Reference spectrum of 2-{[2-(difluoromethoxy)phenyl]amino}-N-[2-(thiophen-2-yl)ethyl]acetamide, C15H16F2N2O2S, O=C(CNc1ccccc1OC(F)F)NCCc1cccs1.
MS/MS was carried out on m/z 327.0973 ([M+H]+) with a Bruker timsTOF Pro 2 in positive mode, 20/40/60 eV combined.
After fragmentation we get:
strong (>30%): 111.027 152.051 287.086
medium (5-30%): 77.039 97.011 97.045 104.050 120.045 123.027 124.056 125.040 128.053 132.045 172.057 289.083 327.098
